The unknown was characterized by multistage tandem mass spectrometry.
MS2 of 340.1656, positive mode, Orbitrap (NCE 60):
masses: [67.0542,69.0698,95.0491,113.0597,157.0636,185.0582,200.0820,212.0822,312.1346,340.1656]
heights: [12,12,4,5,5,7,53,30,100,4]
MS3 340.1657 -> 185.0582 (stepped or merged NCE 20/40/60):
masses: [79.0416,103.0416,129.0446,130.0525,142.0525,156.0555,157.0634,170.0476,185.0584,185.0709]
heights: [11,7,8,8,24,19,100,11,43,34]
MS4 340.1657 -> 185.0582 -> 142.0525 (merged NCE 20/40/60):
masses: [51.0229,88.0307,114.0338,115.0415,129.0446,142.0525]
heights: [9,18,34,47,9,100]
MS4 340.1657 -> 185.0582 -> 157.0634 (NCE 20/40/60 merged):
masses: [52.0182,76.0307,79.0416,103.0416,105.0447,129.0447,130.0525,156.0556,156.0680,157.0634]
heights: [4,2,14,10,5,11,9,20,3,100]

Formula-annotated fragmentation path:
C19H22N3O3+ -(C9H15O2)-> C10H7N3O+ -(CHNO)-> C9H6N2+
C19H22N3O3+ -(C9H15O2)-> C10H7N3O+ -(CO)-> C9H7N3+
How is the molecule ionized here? [M+H]+. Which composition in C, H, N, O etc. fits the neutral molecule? C19H21N3O3. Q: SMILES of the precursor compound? CCOC(=O)C1CCN(c2c(C#N)cnc3cc(OC)ccc23)CC1.
